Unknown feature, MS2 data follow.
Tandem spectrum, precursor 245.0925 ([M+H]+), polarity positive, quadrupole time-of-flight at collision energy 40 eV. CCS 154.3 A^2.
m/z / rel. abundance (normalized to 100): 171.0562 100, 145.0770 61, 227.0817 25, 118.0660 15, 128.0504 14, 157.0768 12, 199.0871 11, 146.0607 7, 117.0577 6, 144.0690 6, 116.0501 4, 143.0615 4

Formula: C13H12N2O3
Smiles: O=C(O)CCC(=O)Nc1cnc2ccccc2c1
